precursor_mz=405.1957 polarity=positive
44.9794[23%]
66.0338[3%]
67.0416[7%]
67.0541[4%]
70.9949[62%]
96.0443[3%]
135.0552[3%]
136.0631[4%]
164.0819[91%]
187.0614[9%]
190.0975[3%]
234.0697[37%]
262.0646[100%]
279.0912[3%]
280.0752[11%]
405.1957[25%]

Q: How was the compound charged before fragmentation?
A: [M+H]+
Q: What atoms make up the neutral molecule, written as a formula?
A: C20H28N4O3S
Q: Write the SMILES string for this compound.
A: Cc1nc(-c2c(C)c(C)nn(C)c2=O)sc1C(=O)NCC(O)C1CCCCC1
Q: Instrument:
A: Orbitrap ID-X, MSn scans merged into one pseudo-MS2
Q: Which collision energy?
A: NCE 20/30/40/60 merged
